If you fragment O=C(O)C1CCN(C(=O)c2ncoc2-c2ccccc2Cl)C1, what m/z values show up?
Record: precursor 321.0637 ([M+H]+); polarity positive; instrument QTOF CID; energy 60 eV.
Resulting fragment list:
above 30% of base peak	111.0004 [C6H4Cl+] 123.0004 138.9959 150.0113 [C8H5ClN+]
5-30%	114.0346 [C8H4N+] 115.0424 [C8H5N+]
below 5%	75.0245 [C6H3+] 123.9958 143.0373 178.0060 [C9H5ClNO+]
